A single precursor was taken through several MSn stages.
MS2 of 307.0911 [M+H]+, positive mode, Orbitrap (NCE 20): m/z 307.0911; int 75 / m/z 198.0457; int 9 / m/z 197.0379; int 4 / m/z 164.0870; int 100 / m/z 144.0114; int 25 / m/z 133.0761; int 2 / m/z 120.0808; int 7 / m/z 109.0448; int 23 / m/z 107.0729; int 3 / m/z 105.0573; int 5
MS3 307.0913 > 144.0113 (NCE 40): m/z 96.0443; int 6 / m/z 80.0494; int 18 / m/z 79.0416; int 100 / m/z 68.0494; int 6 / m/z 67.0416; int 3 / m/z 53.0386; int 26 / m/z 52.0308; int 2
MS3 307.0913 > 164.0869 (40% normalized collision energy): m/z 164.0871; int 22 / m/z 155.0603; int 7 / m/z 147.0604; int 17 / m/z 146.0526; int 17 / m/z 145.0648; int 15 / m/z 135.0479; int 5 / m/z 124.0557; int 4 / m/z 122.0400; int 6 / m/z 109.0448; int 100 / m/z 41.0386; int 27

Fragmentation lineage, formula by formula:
C15H16FN2O2S+ -(C10H10FN)-> C5H6NO2S+
C15H16FN2O2S+ -(C5H5NO2S)-> C10H11FN+
{"formula": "C15H15FN2O2S", "smiles": "O=S(=O)(c1cccnc1)N(Cc1ccc(F)cc1)C1CC1"}
